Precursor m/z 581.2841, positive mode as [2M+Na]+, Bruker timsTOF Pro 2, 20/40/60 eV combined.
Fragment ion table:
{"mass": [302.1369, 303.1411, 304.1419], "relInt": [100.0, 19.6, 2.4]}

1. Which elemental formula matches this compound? C15H21NO4
